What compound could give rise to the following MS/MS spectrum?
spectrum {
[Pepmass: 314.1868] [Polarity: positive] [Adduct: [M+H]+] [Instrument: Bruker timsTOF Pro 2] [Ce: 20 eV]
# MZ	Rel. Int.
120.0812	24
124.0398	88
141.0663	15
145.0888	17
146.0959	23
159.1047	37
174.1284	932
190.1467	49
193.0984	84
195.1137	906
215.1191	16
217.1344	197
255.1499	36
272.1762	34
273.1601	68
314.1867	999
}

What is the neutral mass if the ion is [M+H]+? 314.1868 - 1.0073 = 313.1795 Da.
Note: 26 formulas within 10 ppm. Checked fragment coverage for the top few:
C10H25ClFN7O +0.7 ppm, 96%
C18H23N3O2 +1.6 ppm, 99%
C8H21F2N9O2 +2.9 ppm, 95%
Result: C18H23N3O2 (+1.6 ppm, RDBE 9). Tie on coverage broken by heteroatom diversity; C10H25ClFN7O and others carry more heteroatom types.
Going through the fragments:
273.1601 C16H21N2O2+, loss of acetonitrile (C2H3N)
217.1344 C13H17N2O+, loss of C5H7NO
195.1137 C10H15N2O2+, loss of C8H9N
193.0984 C10H13N2O2+, loss of C8H11N
190.1467 C12H18N2+, loss of C6H6NO2
174.1284 C12H16N+, loss of C6H8N2O2
124.0398 C6H6NO2+, loss of C12H18N2
Bond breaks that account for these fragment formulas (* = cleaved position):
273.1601 *c1ccccc1CN(C(=O)c1oc(C)nc1C)C(*)CC
217.1344 *C(=O)N1Cc2ccccc2N(C)CC1CC
190.1467 *N1Cc2ccccc2N(C)CC1CC
174.1284 *Cc1ccccc1N(C)CC(*)CC
The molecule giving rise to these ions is CCC1CN(C)c2ccccc2CN1C(=O)c1oc(C)nc1C (C18H23N3O2).
